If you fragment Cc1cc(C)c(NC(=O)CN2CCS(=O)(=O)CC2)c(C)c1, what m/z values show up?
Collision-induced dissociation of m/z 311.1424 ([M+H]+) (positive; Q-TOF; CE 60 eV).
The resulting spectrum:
82.065:34 "C5H8N+"
83.074:16 "C5H9N+"
104.017:10 "C3H6NOS+"
120.012:10 "C3H6NO2S+"
148.043:100 "C5H10NO2S+"
150.039:7
CCS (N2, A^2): 177.9
